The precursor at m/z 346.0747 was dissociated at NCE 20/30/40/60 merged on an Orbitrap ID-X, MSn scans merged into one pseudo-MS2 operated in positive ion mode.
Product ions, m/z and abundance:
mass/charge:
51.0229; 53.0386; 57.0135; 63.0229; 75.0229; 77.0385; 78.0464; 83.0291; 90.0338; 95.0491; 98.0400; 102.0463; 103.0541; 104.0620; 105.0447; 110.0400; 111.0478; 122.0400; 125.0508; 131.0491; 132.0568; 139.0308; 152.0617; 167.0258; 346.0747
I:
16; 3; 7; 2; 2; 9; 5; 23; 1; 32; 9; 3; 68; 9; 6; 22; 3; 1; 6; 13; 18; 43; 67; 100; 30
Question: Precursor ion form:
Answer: [M+H]+
Question: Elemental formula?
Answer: C17H13ClFN3O2
Question: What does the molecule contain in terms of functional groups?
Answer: amide, benzene ring, pyrazole, aryl fluoride, aryl chloride
Question: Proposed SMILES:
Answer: O=C(Nc1n[nH]c2ccc(F)cc12)C1CCOc2ccc(Cl)cc21
